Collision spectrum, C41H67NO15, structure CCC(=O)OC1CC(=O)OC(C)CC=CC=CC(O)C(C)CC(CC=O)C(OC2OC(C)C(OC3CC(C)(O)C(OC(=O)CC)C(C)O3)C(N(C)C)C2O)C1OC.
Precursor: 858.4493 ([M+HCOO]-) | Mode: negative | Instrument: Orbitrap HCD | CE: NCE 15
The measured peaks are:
73.0289 : 100.0 "C3H5O2-"
129.0549 : 58.2 "C6H9O3-"
173.0809 : 45.7 "C8H13O4-"
101.0602 : 21.7 "C5H9O2-"
217.1070 : 21.2 "C10H17O5-"
172.0972 : 17.7 "C8H14NO3-"
